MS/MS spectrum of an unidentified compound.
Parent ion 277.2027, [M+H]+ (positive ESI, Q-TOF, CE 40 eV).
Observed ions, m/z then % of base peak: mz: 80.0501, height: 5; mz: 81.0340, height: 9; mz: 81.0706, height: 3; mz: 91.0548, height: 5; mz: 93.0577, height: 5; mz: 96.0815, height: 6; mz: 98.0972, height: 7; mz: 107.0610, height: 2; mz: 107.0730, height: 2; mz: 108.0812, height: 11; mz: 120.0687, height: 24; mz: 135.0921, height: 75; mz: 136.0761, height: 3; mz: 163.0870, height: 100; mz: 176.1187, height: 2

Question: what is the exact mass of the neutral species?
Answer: 276.1950
Question: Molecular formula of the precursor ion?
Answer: C15H25N4O+
Question: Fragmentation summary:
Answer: 163.0870 C9H11N2O+; 135.0921 C8H11N2+; 120.0687 C7H8N2+; 98.0972 C6H12N+; 96.0815 C6H10N+; 93.0577 C6H7N+; 81.0340 C5H5O+; 80.0501 C5H6N+
Question: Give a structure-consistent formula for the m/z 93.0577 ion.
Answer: C6H7N+
Question: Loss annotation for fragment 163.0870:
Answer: C6H14N2
Question: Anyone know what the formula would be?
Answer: C15H24N4O
Question: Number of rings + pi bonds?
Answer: 6
Question: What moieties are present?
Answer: amide; tertiary amine; pyrrolidine; pyrimidine
Question: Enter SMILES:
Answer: C1CC(CNC(=O)c2c(CC)ncnc2CC)CN1C
